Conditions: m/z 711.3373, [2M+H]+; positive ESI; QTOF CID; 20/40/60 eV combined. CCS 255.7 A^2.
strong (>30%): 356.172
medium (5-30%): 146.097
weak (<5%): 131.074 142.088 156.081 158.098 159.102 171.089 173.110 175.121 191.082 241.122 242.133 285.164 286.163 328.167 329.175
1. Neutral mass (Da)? 355.1644
2. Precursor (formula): C36H43N10O6+
3. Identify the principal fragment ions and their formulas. 356.172 C18H22N5O3+, 146.097 C10H12N+
4. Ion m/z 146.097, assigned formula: C10H12N+
5. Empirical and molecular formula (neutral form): C18H21N5O3
6. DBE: 11
7. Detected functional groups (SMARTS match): amide, alcohol, pyridine
8. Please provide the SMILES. Cc1ccc(C2=CCN(C(=O)c3cn(C4COCC4O)nn3)CC2)cn1
